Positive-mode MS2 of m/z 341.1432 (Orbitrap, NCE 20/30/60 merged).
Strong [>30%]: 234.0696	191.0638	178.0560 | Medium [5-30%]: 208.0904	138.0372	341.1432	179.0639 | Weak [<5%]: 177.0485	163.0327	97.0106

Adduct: [M+H]+
Formula: C18H20N4OS
Smiles: Cc1ccccc1NC(=O)NCCc1nc(-c2cccs2)cn1C
